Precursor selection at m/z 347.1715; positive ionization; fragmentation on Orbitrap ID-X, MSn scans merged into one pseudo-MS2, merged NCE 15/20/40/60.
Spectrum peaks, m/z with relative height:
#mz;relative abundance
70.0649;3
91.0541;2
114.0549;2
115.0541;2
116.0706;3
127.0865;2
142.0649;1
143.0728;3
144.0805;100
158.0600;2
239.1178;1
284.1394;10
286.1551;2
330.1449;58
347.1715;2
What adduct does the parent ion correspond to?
[M+H]+
Best-fit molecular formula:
C17H22N4O4
Predicted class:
Amino acids, peptides, and analogues
Report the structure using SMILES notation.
Cc1cccc2c1ccn2CC(=O)NC(CCCNC(N)=O)C(=O)O
